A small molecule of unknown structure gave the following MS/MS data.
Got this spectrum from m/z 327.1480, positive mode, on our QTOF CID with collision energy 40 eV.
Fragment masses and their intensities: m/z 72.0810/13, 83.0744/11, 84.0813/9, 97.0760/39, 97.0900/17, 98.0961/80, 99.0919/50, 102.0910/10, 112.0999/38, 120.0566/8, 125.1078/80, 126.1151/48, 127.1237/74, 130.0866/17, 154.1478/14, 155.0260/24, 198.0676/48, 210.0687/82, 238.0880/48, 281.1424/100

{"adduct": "[M+H]+", "formula": "C16H23ClN2O3", "smiles": "CCC(C(=O)O)N1CCN(CCOc2ccccc2Cl)CC1"}
